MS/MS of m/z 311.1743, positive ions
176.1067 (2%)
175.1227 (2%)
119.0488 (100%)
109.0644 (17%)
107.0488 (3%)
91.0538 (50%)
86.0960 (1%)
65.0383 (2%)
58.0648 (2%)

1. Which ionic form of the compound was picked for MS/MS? [M+H]+
2. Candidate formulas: C11H26N4O4S (-1.5 ppm), C16H26ClF3 (-1.6 ppm), C12H27FN4S2 (+2.9 ppm), C19H22N2O2 (-3.6 ppm); 13 CHNOPSFCl formulas within 5 ppm
3. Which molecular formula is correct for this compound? C19H22N2O2
4. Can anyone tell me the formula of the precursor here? C19H23N2O2+
5. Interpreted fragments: 119.0488 C8H7O+, 91.0538 C7H7+
6. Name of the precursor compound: 2-methyl-N-{1-methyl-2-[(2-methylbenzoyl)amino]ethyl}benzamide
7. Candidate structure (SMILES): Cc1ccccc1C(=O)NCC(C)NC(=O)c1ccccc1C
8. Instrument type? Orbitrap ID-X
9. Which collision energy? NCE 60%
